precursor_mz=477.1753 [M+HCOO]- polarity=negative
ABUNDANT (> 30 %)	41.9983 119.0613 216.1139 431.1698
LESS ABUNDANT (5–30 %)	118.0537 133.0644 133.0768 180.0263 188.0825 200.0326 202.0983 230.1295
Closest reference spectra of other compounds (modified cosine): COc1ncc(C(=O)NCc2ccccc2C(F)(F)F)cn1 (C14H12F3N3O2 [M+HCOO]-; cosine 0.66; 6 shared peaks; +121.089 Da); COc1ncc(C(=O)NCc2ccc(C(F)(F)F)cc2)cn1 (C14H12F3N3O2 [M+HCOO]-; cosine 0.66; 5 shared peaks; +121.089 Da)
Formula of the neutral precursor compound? C22H23F3N4O2
Which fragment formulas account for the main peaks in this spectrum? 431.1698 C22H22F3N4O2-, 216.1139 C12H14N3O-, 200.0326 C9H5F3NO-, 119.0613 C7H7N2-, 41.9983 CNO-
Motif-indicating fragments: 41.9983 = cyanate
RDBE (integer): 12
Deduced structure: Cc1cc(-c2nnc(C3CCC3)o2)c(C)n1CC(=O)NCc1ccccc1C(F)(F)F
Which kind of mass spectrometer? Orbitrap ID-X, MSn scans merged into one pseudo-MS2
Energy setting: merged NCE 15/20/40/60
